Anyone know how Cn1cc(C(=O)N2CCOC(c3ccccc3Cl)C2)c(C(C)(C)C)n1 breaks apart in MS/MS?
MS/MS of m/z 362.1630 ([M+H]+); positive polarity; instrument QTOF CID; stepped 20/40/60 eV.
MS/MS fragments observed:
82.029 = 7 C4H4NO+ | 109.040 = 34 C5H5N2O+ | 123.056 = 3 | 165.103 = 26 C9H13N2O+ | 219.069 = 5 | 306.101 = 3 C15H17ClN3O2+ | 362.165 = 100 C19H25ClN3O2+
CCS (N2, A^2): 186.5
